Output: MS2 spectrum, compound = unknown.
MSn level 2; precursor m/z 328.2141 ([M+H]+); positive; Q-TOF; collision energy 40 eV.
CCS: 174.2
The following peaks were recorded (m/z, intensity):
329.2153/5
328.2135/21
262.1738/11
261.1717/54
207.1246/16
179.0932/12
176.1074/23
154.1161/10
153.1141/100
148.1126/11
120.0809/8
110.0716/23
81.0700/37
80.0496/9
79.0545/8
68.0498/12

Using [M+H]+, the arithmetic 328.2141 - 1.0073 gives 327.2068 Da for M.
10 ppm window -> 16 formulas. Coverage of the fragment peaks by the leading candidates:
C15H26FN5O2 -0.7 ppm, 76%
C18H25N5O +2.8 ppm, 92%
C18H33NS2 +4.2 ppm, 49%
C15H29N5OS -7.5 ppm, 76%
Formula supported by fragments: C18H25N5O, +2.8 ppm, RDBE 9.
Fragments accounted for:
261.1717 C14H21N4O+, loss of C4H5N
207.1246 C10H15N4O+, loss of C8H11N
179.0932 C8H11N4O+, loss of C10H15N
176.1074 C11H14NO+, loss of C7H12N4
153.1141 C7H13N4+, loss of C11H13NO
148.1126 C10H14N+, loss of C8H12N4O
110.0716 C5H8N3+, loss of C13H18N2O
81.0700 C6H9+, loss of C12H17N5O
68.0498 C4H6N+, loss of C14H20N4O
Which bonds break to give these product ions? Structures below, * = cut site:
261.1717 *C1CCC(C(=O)N2CCn3c(CC)nnc3C2)CC1
179.0932 *C(=O)N1CCn2c(CC)nnc2C1
176.1074 *C(=O)C1CCC(n2cccc2)CC1
153.1141 *N1CCn2c(CC)nnc2C1
The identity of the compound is CCc1nnc2n1CCN(C(=O)C1CCC(n3cccc3)CC1)C2, formula C18H25N5O.
